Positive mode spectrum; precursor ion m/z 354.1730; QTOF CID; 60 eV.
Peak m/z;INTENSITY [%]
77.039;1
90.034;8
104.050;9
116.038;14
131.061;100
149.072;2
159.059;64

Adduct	[M+H]+
Formula	C19H20FN5O
Smiles	Cn1cnc2cc(C(=O)N3CCCN(c4ncccc4F)CC3)ccc21
